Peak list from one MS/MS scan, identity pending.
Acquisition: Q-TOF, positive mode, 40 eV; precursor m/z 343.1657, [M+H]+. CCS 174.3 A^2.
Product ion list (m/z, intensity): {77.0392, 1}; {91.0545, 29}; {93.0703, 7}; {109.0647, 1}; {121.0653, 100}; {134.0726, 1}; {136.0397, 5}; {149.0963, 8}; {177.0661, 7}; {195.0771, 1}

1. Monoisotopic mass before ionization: 342.1580
2. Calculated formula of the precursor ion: C19H23N2O4+
3. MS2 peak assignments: 177.0661 C9H9N2O2+, 149.0963 C10H13O+, 136.0397 C7H6NO2+, 121.0653 C8H9O+, 93.0703 C7H9+, 91.0545 C7H7+
4. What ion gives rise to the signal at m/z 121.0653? C8H9O+
5. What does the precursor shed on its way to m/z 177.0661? C10H14O2
6. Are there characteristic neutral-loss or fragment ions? 91.0545 = benzyl/tropylium
7. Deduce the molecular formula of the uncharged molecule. C19H22N2O4
8. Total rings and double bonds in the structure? 10
9. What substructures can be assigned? carboxylic acid, amide, methoxy, benzene ring, pyridine
10. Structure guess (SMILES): COc1ccccc1CC(C)N(C)C(=O)c1ccc(C(=O)O)c(C)n1
11. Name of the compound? 6-{[1-(2-methoxyphenyl)propan-2-yl](methyl)carbamoyl}-2-methylpyridine-3-carboxylic acid
